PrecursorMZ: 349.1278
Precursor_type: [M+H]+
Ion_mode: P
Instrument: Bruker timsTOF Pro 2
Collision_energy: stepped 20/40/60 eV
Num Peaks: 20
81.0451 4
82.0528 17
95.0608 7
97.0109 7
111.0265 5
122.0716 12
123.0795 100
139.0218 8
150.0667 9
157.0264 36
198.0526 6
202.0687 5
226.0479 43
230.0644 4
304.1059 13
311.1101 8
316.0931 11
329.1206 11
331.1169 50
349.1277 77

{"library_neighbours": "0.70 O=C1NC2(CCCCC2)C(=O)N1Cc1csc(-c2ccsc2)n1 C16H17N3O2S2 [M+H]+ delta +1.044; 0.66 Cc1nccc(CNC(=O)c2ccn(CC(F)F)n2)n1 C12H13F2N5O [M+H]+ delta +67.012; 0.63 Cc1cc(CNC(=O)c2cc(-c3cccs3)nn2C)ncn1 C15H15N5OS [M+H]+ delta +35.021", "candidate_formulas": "C14H25ClN4S2 (-1.1 ppm), C17H15F3N4O (+2.1 ppm), C11H26ClFN4OS2 (-4.4 ppm), C20H14F2N4 (+5.4 ppm), C12H26FO6PS (+9.6 ppm); 88 CHNOPSFCl formulas within 10 ppm", "formula": "C17H15F3N4O", "smiles": "C(=O)(NCc1ccnc(C)n1)c1cc2cc(C(F)(F)F)ccc2n1C"}
